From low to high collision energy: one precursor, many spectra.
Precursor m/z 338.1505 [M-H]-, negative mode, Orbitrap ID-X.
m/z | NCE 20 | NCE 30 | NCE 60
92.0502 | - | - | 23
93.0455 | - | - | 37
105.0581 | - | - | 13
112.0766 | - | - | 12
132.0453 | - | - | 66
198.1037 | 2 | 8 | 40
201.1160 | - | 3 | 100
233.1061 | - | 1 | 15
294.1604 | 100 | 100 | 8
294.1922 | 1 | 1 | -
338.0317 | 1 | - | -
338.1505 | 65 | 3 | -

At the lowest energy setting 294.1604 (C18H20N3O-) is the base peak; at the highest, 201.1160 (C13H15NO-) is.
Molecular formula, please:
C19H21N3O3
Annotated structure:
O=C(O)c1cccc(NCc2cccc(NC(=O)C3CCCC3)c2)n1
